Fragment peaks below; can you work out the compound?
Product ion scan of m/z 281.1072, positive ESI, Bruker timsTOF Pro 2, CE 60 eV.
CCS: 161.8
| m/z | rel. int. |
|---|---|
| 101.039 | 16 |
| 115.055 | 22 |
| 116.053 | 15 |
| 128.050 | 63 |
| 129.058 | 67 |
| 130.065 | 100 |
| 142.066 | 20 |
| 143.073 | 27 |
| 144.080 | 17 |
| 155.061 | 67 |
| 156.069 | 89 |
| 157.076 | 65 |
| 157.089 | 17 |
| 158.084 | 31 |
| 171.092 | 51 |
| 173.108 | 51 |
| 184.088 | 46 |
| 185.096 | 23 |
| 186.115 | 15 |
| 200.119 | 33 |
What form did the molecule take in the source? [M+H]+. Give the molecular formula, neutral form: C12H16N4O2S. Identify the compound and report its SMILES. CN(C)c1cc(CNS(N)(=O)=O)c2ccccc2n1.
